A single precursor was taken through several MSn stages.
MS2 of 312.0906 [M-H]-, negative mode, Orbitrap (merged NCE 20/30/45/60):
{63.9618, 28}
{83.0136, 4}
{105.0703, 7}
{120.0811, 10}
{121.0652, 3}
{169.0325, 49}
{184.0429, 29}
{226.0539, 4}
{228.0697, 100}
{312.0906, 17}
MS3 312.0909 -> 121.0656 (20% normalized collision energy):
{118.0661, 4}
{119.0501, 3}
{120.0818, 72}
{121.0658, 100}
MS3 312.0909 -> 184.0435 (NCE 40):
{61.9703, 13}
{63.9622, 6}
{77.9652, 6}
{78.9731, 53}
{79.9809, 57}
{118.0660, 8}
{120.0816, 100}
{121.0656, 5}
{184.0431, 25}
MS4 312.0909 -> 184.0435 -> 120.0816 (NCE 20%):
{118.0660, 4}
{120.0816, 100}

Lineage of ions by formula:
C14H18NO5S- -(C6H8O3)-> C8H10NO2S-
Formula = C14H19NO5S
Smiles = Cc1ccc(S(=O)(=O)N2CCOC(CC(=O)O)C2)cc1C
